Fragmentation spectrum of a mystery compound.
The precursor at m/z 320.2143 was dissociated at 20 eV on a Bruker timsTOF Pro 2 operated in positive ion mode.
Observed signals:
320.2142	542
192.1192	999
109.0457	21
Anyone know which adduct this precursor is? [M+H]+
What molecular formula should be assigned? C18H26FN3O
Structural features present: amide, primary amine, tertiary amine, benzene ring, piperidine, pyrrolidine, aryl fluoride
Structural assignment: NCC1CCN(C(=O)C2CCCCN2Cc2ccc(F)cc2)C1
Identified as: 1-(1-{1-[(4-fluorophenyl)methyl]piperidine-2-carbonyl}pyrrolidin-3-yl)methanamine
